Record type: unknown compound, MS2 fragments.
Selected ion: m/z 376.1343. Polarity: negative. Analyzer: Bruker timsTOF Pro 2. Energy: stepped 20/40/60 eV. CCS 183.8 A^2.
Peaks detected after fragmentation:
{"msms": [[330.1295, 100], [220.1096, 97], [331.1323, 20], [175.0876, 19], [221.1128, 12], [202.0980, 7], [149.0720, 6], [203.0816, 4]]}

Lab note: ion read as [M+HCOO]-, so M = 376.1343 - 44.9982 = 331.1361 Da.
Taking C17H21N3O2S from the 53 candidates at 10 ppm (+2.0 ppm error, RDBE 9).
Formulas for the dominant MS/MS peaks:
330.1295 C17H20N3O2S-, loss of formic acid from the adduct (CH2O2)
220.1096 C11H14N3O2-, loss of C7H8O2S
203.0816 C11H11N2O2-, loss of C7H11NO2S
202.0980 C11H12N3O-, loss of C7H10O3S
175.0876 C10H11N2O-, loss of C8H11NO3S
149.0720 C8H9N2O-, loss of C10H13NO3S
Substructure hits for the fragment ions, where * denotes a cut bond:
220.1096 *NC(=O)C(C)Nc1ccc(C)c(C(N)=O)c1
203.0816 *C(=O)C(C)Nc1ccc(C)c(C(N)=O)c1
175.0876 *C(C)Nc1ccc(C)c(C(N)=O)c1
149.0720 *Nc1ccc(C)c(C(N)=O)c1
Record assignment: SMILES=s1cccc1CCNC(=O)C(C)Nc1ccc(C)c(C(N)=O)c1; formula=C17H21N3O2S
